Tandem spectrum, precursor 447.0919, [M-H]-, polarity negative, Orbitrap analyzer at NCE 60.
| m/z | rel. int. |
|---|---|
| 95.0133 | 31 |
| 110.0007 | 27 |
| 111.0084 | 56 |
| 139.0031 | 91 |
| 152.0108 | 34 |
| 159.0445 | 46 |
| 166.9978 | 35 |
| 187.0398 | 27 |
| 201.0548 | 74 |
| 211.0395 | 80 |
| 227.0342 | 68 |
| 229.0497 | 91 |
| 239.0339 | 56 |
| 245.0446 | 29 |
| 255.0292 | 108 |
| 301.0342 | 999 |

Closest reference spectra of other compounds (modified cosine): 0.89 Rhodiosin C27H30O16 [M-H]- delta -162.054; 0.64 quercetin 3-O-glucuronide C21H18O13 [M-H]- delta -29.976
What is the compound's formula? C21H20O11
MS2 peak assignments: 301.0342 C15H9O7-, 255.0292 C14H7O5-, 239.0339 C14H7O4-, 111.0084 C5H3O3-, 95.0133 C5H3O2-
Classification: Phenylpropanoids and polyketides > Flavonoids > Flavonoid glycosides
Predicted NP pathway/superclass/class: Shikimates and Phenylpropanoids / Flavonoids / Flavonols
Name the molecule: Rhodionin
Proposed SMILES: CC1OC(Oc2cc(O)c3c(=O)c(O)c(-c4ccc(O)cc4)oc3c2O)C(O)C(O)C1O
